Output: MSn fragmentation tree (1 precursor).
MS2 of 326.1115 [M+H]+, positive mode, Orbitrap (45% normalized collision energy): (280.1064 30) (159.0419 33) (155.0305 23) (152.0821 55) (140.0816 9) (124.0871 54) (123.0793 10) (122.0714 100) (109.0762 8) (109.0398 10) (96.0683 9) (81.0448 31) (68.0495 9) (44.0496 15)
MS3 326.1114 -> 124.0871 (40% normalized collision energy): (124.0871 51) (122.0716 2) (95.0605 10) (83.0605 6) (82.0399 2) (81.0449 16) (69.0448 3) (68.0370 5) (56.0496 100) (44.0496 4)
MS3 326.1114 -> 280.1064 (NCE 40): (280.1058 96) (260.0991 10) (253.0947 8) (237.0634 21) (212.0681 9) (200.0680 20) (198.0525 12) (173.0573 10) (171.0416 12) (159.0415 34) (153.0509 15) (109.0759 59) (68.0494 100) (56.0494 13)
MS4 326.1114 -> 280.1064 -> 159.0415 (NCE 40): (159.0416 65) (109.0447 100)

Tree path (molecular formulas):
C15H15F3N3O2+ -(C9H5F3O2)-> C6H10N3+
C15H15F3N3O2+ -(CH2O2)-> C14H13F3N3+ -(C6H7N3)-> C8H6F3+
Formula: C15H14F3N3O2
Smiles: O=C(C(O)c1cccc(C(F)(F)F)c1)N1CCn2ccnc2C1
